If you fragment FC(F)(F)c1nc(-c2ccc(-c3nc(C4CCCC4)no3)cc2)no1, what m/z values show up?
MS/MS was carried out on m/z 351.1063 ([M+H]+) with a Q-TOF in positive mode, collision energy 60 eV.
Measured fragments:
68.995 36;
74.015 11;
75.023 30;
90.034 55;
116.038 100;
135.036 16;
144.033 94;
163.031 13
Collision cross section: 184.3
